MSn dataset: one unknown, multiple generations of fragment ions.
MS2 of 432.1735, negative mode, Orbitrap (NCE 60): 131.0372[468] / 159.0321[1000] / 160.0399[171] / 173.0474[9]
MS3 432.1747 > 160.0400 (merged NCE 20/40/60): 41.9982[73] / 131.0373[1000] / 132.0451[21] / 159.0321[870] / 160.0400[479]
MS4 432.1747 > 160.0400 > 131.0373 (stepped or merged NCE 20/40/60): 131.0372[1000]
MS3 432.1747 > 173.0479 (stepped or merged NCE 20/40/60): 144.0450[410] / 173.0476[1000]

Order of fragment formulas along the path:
C25H26N3O2S- -(C16H20N2S)-> C9H6NO2- -(CHO)-> C8H5NO-
C25H26N3O2S- -(C15H19N2S)-> C10H7NO2-
- Give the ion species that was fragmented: [M-H]-
- Based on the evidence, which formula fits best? C25H27N3O2S
- Identify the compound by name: Brexpiprazole
- Molecular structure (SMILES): O=c1ccc2ccc(OCCCCN3CCN(c4cccc5sccc45)CC3)cc2[nH]1
